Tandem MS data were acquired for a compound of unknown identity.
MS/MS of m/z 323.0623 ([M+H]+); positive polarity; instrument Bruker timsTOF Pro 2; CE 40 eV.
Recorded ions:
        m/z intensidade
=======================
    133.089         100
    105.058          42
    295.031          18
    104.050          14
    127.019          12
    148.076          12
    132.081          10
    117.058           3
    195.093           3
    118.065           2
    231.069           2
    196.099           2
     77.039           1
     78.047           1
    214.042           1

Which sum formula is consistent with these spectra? C15H15ClN2O2S. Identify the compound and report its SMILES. O=S(=O)(Nc1cccc(Cl)c1)c1ccc2c(c1)CCCN2.
